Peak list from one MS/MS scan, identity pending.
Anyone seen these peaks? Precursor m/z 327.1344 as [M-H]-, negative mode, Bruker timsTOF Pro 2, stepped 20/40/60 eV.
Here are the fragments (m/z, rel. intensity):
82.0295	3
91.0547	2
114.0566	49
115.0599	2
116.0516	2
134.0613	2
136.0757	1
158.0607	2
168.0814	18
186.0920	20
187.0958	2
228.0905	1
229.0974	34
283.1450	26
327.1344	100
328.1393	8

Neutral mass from [M-H]-: 327.1344 + 1.0073 = 328.1417 Da.
Mass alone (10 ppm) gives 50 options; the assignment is C18H20N2O4, error -1.9 ppm, RDBE 10.
Main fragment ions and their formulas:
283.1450 C17H19N2O2-, loss of carbon dioxide (CO2)
229.0974 C13H13N2O2-, loss of C5H6O2
186.0920 C12H12NO-, loss of C6H7NO3
168.0814 C12H10N-, loss of C6H9NO4
114.0566 C5H8NO2-, loss of C13H11NO2
The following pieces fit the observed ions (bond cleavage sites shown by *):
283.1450 *C1CCN(C(=O)CCc2ncc(-c3ccc(C)cc3)o2)C1
229.0974 *N(*)C(=O)CCc1ncc(-c2ccc(C)cc2)o1
186.0920 *CCc1ncc(-c2ccc(C)cc2)o1
114.0566 *N1CCC(C(=O)O)C1
These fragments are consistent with 1-{3-[5-(4-methylphenyl)-1,3-oxazol-2-yl]propanoyl}pyrrolidine-3-carboxylic acid, C18H20N2O4 (Cc1ccc(-c2cnc(CCC(=O)N3CCC(C(=O)O)C3)o2)cc1).
Other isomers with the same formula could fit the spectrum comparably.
